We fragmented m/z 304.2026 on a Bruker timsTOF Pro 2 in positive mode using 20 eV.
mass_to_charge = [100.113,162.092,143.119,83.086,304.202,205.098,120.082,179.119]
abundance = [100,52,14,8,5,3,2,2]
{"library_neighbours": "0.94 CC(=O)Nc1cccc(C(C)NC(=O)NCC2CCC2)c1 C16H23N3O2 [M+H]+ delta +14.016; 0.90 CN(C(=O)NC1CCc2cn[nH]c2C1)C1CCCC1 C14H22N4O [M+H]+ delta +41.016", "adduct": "[M+H]+", "formula": "C17H25N3O2", "groups": "amide; urea; benzene ring", "smiles": "C(C)(NC(=O)NC1CCCCC1)c1cccc(NC(C)=O)c1", "name": "N-(3-{1-[(cyclohexylcarbamoyl)amino]ethyl}phenyl)acetamide"}
